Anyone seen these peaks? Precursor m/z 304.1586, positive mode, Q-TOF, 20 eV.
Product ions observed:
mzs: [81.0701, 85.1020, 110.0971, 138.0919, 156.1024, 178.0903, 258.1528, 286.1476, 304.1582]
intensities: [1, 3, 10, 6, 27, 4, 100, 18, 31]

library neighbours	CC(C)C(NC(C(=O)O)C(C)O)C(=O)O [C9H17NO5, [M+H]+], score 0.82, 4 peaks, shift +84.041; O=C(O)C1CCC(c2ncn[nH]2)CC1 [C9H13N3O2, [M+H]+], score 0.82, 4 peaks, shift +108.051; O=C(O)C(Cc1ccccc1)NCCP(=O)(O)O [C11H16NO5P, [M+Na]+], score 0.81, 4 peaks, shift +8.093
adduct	[M+H]+
candidate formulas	C15H21N5S (-1.5 ppm), C14H25NO4S (+2.9 ppm), C11H24ClF2N3O2 (-3.9 ppm), C11H21N5O5 (-9.7 ppm); 20 CHNOPSFCl formulas within 10 ppm
formula	C14H25NO4S
fragments	286.1476 C14H24NO3S+; 258.1528 C13H24NO2S+; 156.1024 C8H14NO2+
neutral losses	H2O (water) to 286.1476, CH2O2 (formic acid (or H2O + CO)) to 258.1528
smiles	C(CC(C)(C)C)S(=O)(=O)N1CCC2(C(=O)O)CCCC12
name	rac-(3aR,6aS)-1-(3,3-dimethylbutanesulfonyl)-octahydrocyclopenta[b]pyrrole-3a-carboxylic acid
